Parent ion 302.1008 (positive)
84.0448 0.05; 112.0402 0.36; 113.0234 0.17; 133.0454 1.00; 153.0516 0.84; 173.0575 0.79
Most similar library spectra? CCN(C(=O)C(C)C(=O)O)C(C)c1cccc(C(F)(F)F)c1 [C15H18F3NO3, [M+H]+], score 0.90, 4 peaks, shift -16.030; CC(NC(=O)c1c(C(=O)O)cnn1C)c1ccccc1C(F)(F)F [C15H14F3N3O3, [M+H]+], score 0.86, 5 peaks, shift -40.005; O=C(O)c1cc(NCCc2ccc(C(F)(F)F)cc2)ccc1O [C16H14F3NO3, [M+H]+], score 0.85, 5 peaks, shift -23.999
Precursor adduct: [M+H]+
Neutral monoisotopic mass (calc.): 301.0926
Which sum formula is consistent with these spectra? C14H14F3NO3
Peak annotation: 173.0575 C9H8F3+, 153.0516 C9H7F2+, 133.0454 C9H6F+, 113.0234 C5H5O3+, 84.0448 C4H6NO+
Functional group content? carboxylic acid, amide, benzene ring, trifluoromethyl
Name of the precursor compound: 2-({1-[4-(trifluoromethyl)phenyl]ethyl}carbamoyl)cyclopropane-1-carboxylic acid
2D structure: c1cc(C(C)NC(=O)C2CC2C(=O)O)ccc1C(F)(F)F
Instrument: Bruker timsTOF Pro 2
Energy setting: 40 eV
CCS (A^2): 170.8
